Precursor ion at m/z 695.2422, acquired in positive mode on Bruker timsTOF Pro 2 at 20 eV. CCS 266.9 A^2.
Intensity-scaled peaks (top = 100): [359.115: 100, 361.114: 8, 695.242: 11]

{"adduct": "[2M+Na]+", "formula": "C15H20N4O3S"}
